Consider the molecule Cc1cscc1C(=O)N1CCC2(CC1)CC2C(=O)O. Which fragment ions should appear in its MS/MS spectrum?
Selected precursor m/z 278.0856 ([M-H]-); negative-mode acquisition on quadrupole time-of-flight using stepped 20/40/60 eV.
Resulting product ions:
(278.086 1.00) (C14H16NO3S-)
(97.011 0.42) (C5H5S-)
(234.094 0.40) (C13H16NOS-)
(80.050 0.08) (C5H6N-)
(142.086 0.06) (C7H12NO2-)
(219.070 0.04) (C12H13NOS-)
